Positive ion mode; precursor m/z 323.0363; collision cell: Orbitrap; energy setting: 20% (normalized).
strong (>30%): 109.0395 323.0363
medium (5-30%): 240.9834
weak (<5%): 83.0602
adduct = [M+H]+
neutral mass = 322.0291
formula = C13H11ClN4O2S
fragments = 240.9834 C9H6ClN2O2S+, 109.0395 C5H5N2O+, 83.0602 C4H7N2+
smiles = COc1ccc(Cl)c2sc(NC(=O)c3ccnn3C)nc12
